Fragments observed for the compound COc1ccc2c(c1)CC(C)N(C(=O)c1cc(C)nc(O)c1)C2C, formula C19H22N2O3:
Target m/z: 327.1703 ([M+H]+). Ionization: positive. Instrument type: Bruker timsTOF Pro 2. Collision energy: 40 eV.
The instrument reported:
92.050 (24, C6H6N+), 108.045 (16, C6H6NO+), 110.060 (100, C6H8NO+), 121.065 (12, C8H9O+), 136.040 (17, C7H6NO2+), 151.087 (36, C8H11N2O+), 179.082 (48, C9H11N2O2+), 190.123 (37, C12H16NO+)
Ion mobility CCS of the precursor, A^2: 187.5
